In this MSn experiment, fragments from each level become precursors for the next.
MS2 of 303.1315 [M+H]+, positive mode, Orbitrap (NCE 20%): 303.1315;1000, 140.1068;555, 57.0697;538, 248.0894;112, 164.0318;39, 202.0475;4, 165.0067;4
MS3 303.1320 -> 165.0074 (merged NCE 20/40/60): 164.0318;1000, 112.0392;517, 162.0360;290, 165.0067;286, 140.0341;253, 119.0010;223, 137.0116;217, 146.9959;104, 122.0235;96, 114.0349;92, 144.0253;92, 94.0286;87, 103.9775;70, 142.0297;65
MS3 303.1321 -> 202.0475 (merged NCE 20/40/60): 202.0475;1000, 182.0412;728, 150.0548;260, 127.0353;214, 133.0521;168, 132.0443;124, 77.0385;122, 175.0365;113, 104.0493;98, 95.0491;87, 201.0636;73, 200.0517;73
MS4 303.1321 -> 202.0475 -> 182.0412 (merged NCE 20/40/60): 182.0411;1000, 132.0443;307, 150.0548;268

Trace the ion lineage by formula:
C14H18F3N2O2+ -(C5H11NO)-> C9H7F3NO+ -(FH)-> C9H6F2NO+
Question: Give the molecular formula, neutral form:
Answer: C14H17F3N2O2
Question: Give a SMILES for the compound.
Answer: CC(C)(C)C(=O)N1CC(Oc2ccnc(C(F)(F)F)c2)C1
